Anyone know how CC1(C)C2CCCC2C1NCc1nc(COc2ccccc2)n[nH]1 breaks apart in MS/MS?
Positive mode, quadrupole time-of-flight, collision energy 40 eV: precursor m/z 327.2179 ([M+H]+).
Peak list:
m/z = 66.035,67.055,69.071,77.040,79.055,81.071,95.048,95.086,107.050,111.067,123.118,134.061,160.076,176.082,188.083,205.108
int = 5,17,4,3,17,100,3,11,4,16,32,2,7,7,22,4
